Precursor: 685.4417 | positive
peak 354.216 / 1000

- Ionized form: [2M+Na]+
- Monoisotopic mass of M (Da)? 331.2260
- Write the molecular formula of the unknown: C19H29N3O2
- How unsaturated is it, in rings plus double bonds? 7
- Instrument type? Bruker timsTOF Pro 2
- Which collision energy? 60 eV
- Collision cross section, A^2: 274.7
